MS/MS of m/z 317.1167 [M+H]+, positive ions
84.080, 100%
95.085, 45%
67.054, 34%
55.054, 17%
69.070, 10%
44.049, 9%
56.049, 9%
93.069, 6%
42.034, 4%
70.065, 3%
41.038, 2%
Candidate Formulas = C13H20N2O5S (+0.4 ppm), C10H18F2N2O7 (+3.8 ppm), C14H21FN2OS2 (+4.7 ppm); 29 CHNOPSFCl formulas within 5 ppm
Formula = C13H20N2O5S
Rdbe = 5
Instrument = Orbitrap ID-X
Collision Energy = NCE 60%
